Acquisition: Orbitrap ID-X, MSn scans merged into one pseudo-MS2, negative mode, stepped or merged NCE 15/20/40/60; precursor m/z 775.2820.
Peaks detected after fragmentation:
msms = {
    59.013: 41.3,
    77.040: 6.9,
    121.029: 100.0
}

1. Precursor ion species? [M+HCOO]-
2. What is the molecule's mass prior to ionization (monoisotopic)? 730.2837
3. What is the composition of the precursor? C38H47O17-
4. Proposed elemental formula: C37H46O15
5. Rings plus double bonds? 15
6. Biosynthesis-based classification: Terpenoids / Diterpenoids
7. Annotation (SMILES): C=C1C(OC(C)=O)C(OC(=O)c2ccccc2)C(OC(C)=O)C(C)(C)C2OC(O)(C(C)C2=O)C2(OC(C)=O)CC(C)C(OC(C)=O)C2C1OC(C)=O
8. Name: Kansuinin A
